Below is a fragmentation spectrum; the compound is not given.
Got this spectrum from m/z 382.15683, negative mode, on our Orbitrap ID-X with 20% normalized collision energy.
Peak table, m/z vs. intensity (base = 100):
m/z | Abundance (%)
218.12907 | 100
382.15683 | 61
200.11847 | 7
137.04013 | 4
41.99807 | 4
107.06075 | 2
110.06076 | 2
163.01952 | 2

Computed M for [M-H]-: 382.15683 + 1.0073 = 383.1641
Taking C21H22FN3O3 from the 42 candidates at 5 ppm (-1.1 ppm error, RDBE 12).
Consistent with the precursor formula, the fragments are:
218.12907 C12H16N3O-, loss of C9H5FO2
200.11847 C12H14N3-, loss of C9H7FO3
41.99807 CNO-, loss of C20H21FN2O2; cyanate
These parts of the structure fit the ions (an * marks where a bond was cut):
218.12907 *Nc1ccccc1N1CCC(C(N)=O)CC1
Formula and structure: C21H22FN3O3; c1(NC(=O)C2Cc3cc(F)ccc3O2)ccccc1N1CCC(C(N)=O)CC1
